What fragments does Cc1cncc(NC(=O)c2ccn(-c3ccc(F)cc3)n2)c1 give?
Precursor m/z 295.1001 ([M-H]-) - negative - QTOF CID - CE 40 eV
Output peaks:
MZ	110.040	134.041	161.052
height	0.86	0.23	1.00
Ion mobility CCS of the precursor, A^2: 176.3
